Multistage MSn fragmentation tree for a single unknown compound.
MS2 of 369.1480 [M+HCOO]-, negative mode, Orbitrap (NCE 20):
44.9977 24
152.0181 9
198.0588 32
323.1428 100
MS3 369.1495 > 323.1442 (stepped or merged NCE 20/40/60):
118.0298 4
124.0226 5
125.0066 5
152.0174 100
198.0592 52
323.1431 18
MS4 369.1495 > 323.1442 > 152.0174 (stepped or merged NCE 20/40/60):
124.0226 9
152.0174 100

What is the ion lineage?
C17H25N2O5S- -(CH2O2)-> C16H23N2O3S- -(C9H17NO2)-> C7H6NOS-
Elemental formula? C16H24N2O3S. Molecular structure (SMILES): CCOC(=O)c1c(NC(=O)NC2CCCCC2)sc(C)c1C.
